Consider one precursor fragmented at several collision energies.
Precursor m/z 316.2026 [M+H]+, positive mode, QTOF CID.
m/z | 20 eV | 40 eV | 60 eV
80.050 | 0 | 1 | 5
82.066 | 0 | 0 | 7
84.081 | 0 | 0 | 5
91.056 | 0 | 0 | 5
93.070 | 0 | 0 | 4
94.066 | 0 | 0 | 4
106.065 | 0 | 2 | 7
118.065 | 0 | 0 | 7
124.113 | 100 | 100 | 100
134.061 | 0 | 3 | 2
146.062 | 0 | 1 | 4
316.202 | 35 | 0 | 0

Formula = C18H25N3O2
Smiles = CNC(=O)c1cccc(NC(=O)C(C2CC2)N2CCCC2)c1C
